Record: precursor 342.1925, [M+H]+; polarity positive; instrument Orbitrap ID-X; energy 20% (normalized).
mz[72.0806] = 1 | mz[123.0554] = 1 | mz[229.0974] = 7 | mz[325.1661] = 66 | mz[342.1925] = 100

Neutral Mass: 341.1852
Formula: C18H23N5O2
Fragments: 325.1661 C18H21N4O2+; 229.0974 C13H13N2O2+
Smiles: Cc1cc(C(=O)Nc2ccc(C(N)=O)c(N3CCCCC3)c2)n(C)n1
